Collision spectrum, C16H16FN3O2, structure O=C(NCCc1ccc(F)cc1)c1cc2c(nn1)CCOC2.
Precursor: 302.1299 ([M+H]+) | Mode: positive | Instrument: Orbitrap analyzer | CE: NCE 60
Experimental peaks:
77.038 15 C6H5+
80.049 8
95.049 7
103.054 100 C8H7+
107.060 19 C6H7N2+
123.060 89 C8H8F+
